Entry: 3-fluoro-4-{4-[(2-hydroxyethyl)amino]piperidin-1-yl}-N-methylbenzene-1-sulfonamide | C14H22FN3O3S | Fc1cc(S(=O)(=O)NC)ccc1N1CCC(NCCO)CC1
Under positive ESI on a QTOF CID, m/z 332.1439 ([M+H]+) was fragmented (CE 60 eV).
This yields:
major (30-100%): m/z 121.033 / 122.040 / 123.048 / 138.035 / 148.056 / 177.095 / 215.029
moderate (5-30%): m/z 95.030 / 102.034 / 135.050 / 149.063 / 217.044
